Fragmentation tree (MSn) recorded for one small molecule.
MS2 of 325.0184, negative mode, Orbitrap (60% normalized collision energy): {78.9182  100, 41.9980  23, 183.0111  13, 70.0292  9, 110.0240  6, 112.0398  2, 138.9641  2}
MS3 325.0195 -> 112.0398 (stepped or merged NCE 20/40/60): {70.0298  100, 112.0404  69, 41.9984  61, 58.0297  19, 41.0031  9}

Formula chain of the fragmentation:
C13H14BrN2O3- -(C8H8BrNO)-> C5H6NO2-
{"adduct": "[M-H]-", "formula": "C13H15BrN2O3", "smiles": "COc1cc(Br)cc(CNC(=O)C2CC2C(N)=O)c1"}
